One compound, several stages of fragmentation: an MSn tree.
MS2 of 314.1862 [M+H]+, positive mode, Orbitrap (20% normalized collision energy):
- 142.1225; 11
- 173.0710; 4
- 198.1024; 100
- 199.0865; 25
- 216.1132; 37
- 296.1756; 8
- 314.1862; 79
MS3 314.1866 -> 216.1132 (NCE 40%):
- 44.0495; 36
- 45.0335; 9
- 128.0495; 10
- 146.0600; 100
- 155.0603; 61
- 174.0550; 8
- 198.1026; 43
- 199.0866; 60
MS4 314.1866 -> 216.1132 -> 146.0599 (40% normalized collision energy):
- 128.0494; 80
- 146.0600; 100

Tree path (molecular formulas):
C18H24N3O2+ -(C6H10O)-> C12H14N3O+
1. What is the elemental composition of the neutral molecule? C18H23N3O2
2. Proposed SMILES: CC(C)CCC(=O)NCCNC(=O)c1ccc2ccccc2n1
